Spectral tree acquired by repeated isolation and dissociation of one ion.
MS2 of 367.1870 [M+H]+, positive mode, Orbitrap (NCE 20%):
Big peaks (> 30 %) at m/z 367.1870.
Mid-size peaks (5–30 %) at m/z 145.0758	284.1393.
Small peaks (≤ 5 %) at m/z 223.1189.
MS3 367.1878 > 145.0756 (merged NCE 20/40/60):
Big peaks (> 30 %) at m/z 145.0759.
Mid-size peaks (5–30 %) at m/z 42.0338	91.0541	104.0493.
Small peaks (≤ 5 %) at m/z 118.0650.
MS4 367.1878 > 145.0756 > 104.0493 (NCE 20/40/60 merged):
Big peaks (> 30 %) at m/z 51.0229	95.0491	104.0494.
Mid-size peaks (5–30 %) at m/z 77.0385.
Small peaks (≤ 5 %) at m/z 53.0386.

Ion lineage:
C19H23N6O2+ -(C10H14N4O2)-> C9H9N2+ -(C2H3N)-> C7H6N+
Formula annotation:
C19H22N6O2
Candidate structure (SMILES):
O=C(NC1CC(Cn2ccnc2-c2ccccc2)CC1O)c1ncnn1C
